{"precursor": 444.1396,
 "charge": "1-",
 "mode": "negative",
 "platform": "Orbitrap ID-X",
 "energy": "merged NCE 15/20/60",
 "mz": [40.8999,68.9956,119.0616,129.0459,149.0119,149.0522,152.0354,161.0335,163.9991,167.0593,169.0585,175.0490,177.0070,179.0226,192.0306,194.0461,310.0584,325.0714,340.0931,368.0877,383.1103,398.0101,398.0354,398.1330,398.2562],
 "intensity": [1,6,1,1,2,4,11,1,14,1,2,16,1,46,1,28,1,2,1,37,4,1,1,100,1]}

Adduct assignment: [M+HCOO]-. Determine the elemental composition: C18H20F3N3O4. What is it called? 2-[3-(trifluoromethyl)-5,6-dihydrocyclopenta[c]pyrazol-1(4H)-yl]-N-(3,4,5-trimethoxyphenyl)acetamide. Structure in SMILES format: COc1cc(NC(=O)Cn2nc(C(F)(F)F)c3c2CCC3)cc(OC)c1OC.
